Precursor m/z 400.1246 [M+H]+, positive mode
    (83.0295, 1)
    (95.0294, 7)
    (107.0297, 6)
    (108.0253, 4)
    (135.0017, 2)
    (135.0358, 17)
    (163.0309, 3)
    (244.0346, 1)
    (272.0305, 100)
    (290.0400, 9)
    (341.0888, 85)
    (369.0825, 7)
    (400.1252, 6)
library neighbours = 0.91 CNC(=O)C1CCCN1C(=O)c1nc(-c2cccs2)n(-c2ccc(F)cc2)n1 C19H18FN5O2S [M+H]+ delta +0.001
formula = C19H18FN5O2S
smiles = CNC(=O)C1CCCN1C(=O)c1nc(-c2cccs2)n(-c2cccc(F)c2)n1
instrument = Bruker timsTOF Pro 2
collision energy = stepped 20/40/60 eV
ccs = 193.3
